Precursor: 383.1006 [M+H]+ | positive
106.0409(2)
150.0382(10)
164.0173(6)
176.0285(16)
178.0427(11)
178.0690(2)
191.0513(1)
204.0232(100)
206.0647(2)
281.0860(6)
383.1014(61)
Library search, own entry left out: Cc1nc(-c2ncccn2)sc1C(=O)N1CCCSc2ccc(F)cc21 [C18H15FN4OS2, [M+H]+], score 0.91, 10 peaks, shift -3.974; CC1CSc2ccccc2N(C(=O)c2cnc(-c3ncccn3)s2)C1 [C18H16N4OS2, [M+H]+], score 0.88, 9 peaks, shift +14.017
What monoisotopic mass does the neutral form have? 382.0922
Candidate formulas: C19H18N4OS2 (+2.9 ppm), C13H21Cl2FN6S (+6.2 ppm), C20H19N2O2PS (+7.4 ppm), C12H20F5N2O2PS (+7.8 ppm); 175 CHNOPSFCl formulas within 10 ppm
Proposed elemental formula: C19H18N4OS2
What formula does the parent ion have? C19H19N4OS2+
Main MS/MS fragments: 204.0232 C9H6N3OS+; 178.0427 C8H8N3S+; 176.0285 C8H6N3S+
To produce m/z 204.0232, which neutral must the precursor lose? C10H13NS
Substructure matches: amide, thioether, benzene ring, thiazole, pyrimidine
In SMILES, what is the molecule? C(=O)(c1sc(-c2ncccn2)nc1C)N1CCCSc2cc(C)ccc21
Name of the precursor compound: 8-methyl-5-[4-methyl-2-(pyrimidin-2-yl)-1,3-thiazole-5-carbonyl]-2,3,4,5-tetrahydro-1,5-benzothiazepine
Instrument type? Bruker timsTOF Pro 2
CE: 40 eV
Collision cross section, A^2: 185.8
